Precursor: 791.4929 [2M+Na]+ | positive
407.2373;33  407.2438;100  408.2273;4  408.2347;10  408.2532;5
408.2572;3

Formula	C22H32N4O2
Instrument	Bruker timsTOF Pro 2
Collision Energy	40 eV
Ccs	278.6
